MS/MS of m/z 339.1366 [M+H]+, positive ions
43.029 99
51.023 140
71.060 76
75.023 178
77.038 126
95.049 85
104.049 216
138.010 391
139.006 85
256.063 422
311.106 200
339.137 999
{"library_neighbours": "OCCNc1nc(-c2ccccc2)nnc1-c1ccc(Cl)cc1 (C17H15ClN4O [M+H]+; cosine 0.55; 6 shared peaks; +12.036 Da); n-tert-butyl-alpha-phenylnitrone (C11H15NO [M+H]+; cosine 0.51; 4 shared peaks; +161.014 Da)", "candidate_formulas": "C11H23ClN6O2S (+0.4 ppm), C19H19ClN4 (-1.5 ppm), C16H20ClFN4O (-4.9 ppm); 34 CHNOPSFCl formulas within 5 ppm", "formula": "C19H19ClN4", "fragments": "311.106 C17H16ClN4+; 77.038 C6H5+; 75.023 C6H3+", "neutral_losses": "C2H4 (ethylene) to 311.106", "smiles": "CCN(CC)c1nc(-c2ccc(Cl)cc2)nnc1-c1ccccc1", "instrument": "Orbitrap ID-X, MSn scans merged into one pseudo-MS2", "collision_energy": "stepped or merged NCE 20/40/60"}
